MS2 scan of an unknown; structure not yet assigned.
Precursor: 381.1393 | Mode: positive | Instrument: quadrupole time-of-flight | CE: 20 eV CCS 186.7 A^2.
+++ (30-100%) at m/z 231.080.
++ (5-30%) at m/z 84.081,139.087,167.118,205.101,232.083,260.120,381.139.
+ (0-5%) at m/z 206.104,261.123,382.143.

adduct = [M+H]+
formula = C17H21FN4O3S
name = N-[(4-cyano-3-fluorophenyl)methyl]-3-(1,1-dioxo-1lambda6,2-thiazolidin-2-yl)piperidine-1-carboxamide
smiles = C(=O)(NCc1ccc(C#N)c(F)c1)N1CCCC(N2CCCS2(=O)=O)C1
